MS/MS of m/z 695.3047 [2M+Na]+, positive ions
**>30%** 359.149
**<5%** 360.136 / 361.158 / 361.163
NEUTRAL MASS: 336.1586
FORMULA: C19H20N4O2
PRECURSOR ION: C38H40N8NaO4+
INSTRUMENT: Bruker timsTOF Pro 2
COLLISION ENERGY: 40 eV
CCS: 251.0
